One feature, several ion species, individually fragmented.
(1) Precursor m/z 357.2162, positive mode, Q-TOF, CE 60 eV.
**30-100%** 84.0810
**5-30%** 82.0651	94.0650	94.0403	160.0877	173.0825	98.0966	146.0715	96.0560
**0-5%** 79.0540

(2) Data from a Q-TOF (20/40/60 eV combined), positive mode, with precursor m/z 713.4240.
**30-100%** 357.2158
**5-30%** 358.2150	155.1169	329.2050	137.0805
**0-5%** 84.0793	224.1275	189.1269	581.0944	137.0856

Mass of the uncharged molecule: 356.2089 from 357.2162 as [M+H]+; 356.2084 from 713.4240 as [2M+H]+.
FORMULA	C17H24N8O
FRAGMENTS	from the [M+H]+ precursor, 98.0966 C6H12N+, 94.0650 C6H8N+, 84.0810 C5H10N+, 82.0651 C5H8N+, 79.0540 C6H7+
SMILES	CN1CCCC(N2CC3CN(c4nccn5nnnc45)CC3(C)C2)C1=O
